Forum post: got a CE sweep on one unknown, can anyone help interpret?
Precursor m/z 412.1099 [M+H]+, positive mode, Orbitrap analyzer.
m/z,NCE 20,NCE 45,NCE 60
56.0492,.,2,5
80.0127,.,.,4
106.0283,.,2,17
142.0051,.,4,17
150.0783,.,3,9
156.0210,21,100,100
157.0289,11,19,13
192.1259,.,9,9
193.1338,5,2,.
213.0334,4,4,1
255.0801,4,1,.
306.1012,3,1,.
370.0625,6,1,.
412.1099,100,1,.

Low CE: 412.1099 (C18H23ClN3O4S+) most intense. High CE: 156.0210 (C7H7ClNO+) most intense.
- What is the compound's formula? C18H22ClN3O4S
- Structure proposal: COc1ccc(NS(=O)(=O)c2cc3n(c2)CCCN(C(C)C)C3=O)cc1Cl
- What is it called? N-(3-CHLORO-4-METHOXYPHENYL)-1-OXO-2-(PROPAN-2-YL)-1H,2H,3H,4H,5H-PYRROLO[1,2-A][1,4]DIAZEPINE-8-SULFONAMIDE
